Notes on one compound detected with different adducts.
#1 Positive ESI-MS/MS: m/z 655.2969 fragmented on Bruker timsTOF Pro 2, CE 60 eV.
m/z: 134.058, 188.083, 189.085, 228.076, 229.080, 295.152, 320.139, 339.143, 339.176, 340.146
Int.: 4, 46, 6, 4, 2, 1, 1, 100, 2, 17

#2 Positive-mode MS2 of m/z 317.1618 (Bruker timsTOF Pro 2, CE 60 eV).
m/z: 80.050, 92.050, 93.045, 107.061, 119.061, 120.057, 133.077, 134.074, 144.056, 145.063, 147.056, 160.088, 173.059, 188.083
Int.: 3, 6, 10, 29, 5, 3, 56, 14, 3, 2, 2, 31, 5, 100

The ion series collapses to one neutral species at 316.1538 from 655.2969 as [2M+Na]+; 316.1545 from 317.1618 as [M+H]+.
Which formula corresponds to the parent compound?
C16H20N4O3
Exercise: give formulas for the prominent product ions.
from the [M+H]+ precursor, 188.083 C10H10N3O+; 160.088 C9H10N3+; 92.050 C6H6N+
Q: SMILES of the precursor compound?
n12nc(C)c(C(=O)N3CCC(C)(C(=O)O)C3)c1nc(C)cc2C
